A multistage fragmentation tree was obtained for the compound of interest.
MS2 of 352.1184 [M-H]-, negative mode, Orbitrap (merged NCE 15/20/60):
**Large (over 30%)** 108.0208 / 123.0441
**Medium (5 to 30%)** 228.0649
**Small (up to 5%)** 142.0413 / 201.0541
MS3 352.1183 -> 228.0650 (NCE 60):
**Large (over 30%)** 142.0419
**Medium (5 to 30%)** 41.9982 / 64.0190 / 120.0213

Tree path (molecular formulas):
C20H18NO5- -(C7H8O2)-> C13H10NO3-
Q: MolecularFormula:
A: C20H19NO5
Q: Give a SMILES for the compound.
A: COC(=O)c1ccc(C(=O)NCC#CCOc2ccccc2OC)cc1
